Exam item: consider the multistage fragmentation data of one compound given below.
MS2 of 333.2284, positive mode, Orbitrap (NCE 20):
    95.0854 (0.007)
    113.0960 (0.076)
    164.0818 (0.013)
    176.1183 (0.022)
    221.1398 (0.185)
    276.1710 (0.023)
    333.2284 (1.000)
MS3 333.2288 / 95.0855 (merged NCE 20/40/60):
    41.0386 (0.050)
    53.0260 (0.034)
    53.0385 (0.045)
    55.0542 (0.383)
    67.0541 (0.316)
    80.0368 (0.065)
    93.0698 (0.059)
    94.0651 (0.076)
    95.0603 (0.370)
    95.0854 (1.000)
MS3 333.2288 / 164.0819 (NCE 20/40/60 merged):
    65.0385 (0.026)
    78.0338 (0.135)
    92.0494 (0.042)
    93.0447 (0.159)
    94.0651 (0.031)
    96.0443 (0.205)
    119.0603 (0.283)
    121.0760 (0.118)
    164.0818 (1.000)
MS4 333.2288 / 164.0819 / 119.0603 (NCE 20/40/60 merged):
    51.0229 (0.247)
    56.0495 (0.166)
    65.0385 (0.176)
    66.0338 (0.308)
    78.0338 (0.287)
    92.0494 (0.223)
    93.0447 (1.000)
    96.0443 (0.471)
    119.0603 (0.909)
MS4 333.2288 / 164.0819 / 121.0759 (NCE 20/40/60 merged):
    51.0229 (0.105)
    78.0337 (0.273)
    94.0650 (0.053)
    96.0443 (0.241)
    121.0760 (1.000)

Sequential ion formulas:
C18H29N4O2+, minus C11H18N4O2 gives C7H11+
C18H29N4O2+, minus C10H19NO gives C8H10N3O+, minus CH3NO gives C7H7N2+
C18H29N4O2+, minus C10H19NO gives C8H10N3O+, minus CHNO gives C7H9N2+
ADDUCT: [M+H]+
FORMULA: C18H28N4O2
SMILES: CN1CCN(c2cccc(C(=O)NCC3(C)CCCCO3)n2)CC1
